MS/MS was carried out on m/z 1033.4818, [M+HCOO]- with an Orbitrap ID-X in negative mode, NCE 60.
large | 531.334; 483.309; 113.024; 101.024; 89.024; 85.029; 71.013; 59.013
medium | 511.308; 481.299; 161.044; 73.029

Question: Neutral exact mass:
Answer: 988.4879
Question: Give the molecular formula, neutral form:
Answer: C48H76O21
Question: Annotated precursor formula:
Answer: C49H77O23-
Question: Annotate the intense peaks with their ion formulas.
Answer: 113.024 C5H5O3-; 101.024 C4H5O3-; 85.029 C4H5O2-; 71.013 C3H3O2-; 59.013 C2H3O2-
Question: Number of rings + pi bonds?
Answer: 11
Question: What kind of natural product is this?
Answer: Terpenoids / Triterpenoids
Question: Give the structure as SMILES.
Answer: COC(=O)C1(C)CCC2(C(=O)OC3OC(CO)C(O)C(O)C3O)CCC3(C)C(=CCC4C5(C)CC(O)C(OC6OCC(OC7OC(CO)C(O)C(O)C7O)C(O)C6O)C(C)(CO)C5CCC43C)C2C1
Question: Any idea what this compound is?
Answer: Esculentoside H
